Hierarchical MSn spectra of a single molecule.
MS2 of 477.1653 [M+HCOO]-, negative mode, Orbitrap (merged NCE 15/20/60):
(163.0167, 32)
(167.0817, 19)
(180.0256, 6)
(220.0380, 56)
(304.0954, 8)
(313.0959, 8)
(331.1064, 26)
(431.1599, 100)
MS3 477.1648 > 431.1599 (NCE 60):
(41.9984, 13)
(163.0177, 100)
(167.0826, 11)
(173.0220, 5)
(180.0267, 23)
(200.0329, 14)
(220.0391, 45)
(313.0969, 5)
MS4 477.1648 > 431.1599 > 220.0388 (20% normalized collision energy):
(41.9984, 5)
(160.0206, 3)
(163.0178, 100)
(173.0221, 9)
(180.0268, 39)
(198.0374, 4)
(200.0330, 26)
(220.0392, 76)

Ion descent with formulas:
C21H25F4N2O6- -(CH2O2)-> C20H23F4N2O4- -(C11H17NO3)-> C9H6F4NO-
formula: C20H24F4N2O4
smiles: CC(C)(C)OC(=O)N1CCC(C(=O)NCC(=O)c2ccc(F)c(C(F)(F)F)c2)CC1
